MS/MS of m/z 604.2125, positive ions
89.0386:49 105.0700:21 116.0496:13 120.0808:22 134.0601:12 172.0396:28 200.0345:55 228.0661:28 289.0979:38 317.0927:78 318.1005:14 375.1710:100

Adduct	[M+H]+
Formula	C32H33N3O7S
Rdbe	18
Smiles	CCOc1c2c(c(OCC)c3ncccc13)CN(c1ccc(CS(=O)(=O)NC(=O)Cc3ccccc3OC)cc1C)C2=O
Instrument	Orbitrap ID-X, MSn scans merged into one pseudo-MS2
Collision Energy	merged NCE 20/30/40/60
